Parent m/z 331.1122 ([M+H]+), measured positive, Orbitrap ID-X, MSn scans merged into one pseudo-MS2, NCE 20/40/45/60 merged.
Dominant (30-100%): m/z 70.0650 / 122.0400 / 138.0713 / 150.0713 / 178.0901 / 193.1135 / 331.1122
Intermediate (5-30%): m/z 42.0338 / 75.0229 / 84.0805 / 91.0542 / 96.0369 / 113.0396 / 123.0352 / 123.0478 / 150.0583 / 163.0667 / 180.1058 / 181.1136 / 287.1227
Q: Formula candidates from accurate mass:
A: C14H19FN2O4S (-0.1 ppm), C13H21ClF2O5 (+1.1 ppm), C15H12F2N6O (+2.6 ppm), C8H20FN6O3PS (+3.0 ppm); 33 CHNOPSFCl formulas within 5 ppm
Q: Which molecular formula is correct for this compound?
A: C14H19FN2O4S
Q: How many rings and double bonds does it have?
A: 6
Q: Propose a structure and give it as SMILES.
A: O=C(O)CS(=O)(=O)CCN1CCN(c2ccc(F)cc2)CC1
